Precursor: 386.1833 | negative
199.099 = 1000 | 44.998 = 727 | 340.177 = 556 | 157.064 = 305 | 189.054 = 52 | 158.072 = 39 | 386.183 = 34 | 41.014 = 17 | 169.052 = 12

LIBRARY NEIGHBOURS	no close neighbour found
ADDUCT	[M+HCOO]-
FORMULA	C18H23N5O2
SMILES	O=C(NC1CCC(O)CC1)N1CCn2c(nnc2-c2ccccc2)C1
INSTRUMENT	Orbitrap ID-X, MSn scans merged into one pseudo-MS2
COLLISION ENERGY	stepped or merged NCE 15/20/40/60
